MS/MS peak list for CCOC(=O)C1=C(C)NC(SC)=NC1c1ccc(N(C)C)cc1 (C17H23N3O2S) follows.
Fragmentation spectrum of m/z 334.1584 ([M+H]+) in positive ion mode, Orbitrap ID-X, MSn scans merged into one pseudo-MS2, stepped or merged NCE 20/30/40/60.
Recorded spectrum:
DOMINANT: [171.1043	146.0964	170.0965	174.0915	155.0729	187.1230	130.0651	131.0730]
INTERMEDIATE: [244.1332	215.0942	128.0621	154.0651	156.0808	214.0864	145.0649	127.0543]
